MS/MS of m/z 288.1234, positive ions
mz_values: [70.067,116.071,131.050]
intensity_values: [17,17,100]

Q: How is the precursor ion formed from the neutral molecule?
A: [M+H]+
Q: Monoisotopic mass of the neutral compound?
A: 287.1158
Q: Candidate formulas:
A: C16H17NO4 (+1.3 ppm), C8H22ClN5O2S (-7.5 ppm), C9H22FN3O2S2 (+8.3 ppm); 31 CHNOPSFCl formulas within 10 ppm
Q: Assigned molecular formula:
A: C16H17NO4
Q: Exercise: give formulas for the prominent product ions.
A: 131.050 C9H7O+; 116.071 C5H10NO2+; 70.067 C4H8N+
Q: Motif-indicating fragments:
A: 70.067 = pyrrolinium (proline/pyrrolidine immonium)
Q: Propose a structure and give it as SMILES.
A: OC(=O)C1CCCN1C(=O)CCc1cc2ccccc2o1
Q: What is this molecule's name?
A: (2R)-1-[3-(1-benzofuran-2-yl)propanoyl]pyrrolidine-2-carboxylic acid
Q: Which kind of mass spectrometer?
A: Bruker timsTOF Pro 2
Q: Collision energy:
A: 40 eV
Q: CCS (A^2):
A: 165.2
